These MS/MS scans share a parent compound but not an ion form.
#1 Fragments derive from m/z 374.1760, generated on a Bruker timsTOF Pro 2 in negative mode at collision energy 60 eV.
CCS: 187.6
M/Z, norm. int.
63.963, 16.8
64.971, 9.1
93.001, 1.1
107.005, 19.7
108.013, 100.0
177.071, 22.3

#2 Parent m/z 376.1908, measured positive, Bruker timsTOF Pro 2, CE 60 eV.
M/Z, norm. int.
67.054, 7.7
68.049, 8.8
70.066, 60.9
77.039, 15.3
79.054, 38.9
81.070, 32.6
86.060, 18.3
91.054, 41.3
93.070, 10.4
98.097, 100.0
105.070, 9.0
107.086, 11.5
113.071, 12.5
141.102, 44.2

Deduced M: 375.1833 from 374.1760 as [M-H]-; 375.1835 from 376.1908 as [M+H]+.
Q: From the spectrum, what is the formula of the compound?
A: C16H29N3O5S
Q: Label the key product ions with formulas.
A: from the [M+H]+ precursor, 141.102 C7H13N2O+, 98.097 C6H12N+, 91.054 C7H7+, 79.054 C6H7+, 70.066 C4H8N+
Q: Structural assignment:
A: CCNS(=O)(=O)C1CCN(C(=O)NC2CCOC3(CCOCC3)C2)C1
Q: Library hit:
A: N-{1,9-dioxaspiro[5.5]undecan-4-yl}-3-(ethylsulfamoyl)pyrrolidine-1-carboxamide
